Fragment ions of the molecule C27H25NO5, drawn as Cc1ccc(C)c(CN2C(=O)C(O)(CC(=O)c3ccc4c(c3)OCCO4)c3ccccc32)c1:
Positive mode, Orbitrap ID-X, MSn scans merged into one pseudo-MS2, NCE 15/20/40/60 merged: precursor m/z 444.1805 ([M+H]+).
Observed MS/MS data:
abundant (30-100%) at m/z 107.0126, 163.0388.
less abundant (5-30%) at m/z 51.0229, 55.0178, 79.0177, 79.0540, 153.0544.
low abundance (0-5%) at m/z 50.0151, 53.0022, 77.0384, 95.0490, 119.0852.
